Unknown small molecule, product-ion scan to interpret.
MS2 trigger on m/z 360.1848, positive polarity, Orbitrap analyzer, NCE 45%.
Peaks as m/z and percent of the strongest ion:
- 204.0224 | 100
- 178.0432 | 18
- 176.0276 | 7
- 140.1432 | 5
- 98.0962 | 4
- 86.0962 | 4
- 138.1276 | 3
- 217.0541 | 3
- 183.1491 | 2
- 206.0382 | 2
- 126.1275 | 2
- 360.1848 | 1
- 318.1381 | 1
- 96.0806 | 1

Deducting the [M+H]+ adduct from the precursor gives 360.1848 - 1.0073 = 359.1775 Da.
Accurate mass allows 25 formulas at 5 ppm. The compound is C18H25N5OS (-1.3 ppm, 9 rings plus double bonds).
Breaking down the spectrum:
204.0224 C9H6N3OS+, loss of C9H20N2
178.0432 C8H8N3S+, loss of C10H18N2O
176.0276 C8H6N3S+, loss of C10H20N2O
140.1432 C9H18N+, loss of C9H8N4OS
98.0962 C6H12N+, loss of C12H14N4OS
86.0962 C5H12N+, loss of C13H14N4OS
These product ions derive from Cc1nc(-c2ncccn2)sc1C(=O)NCC1CCCN(C(C)C)C1, molecular formula C18H25N5OS.
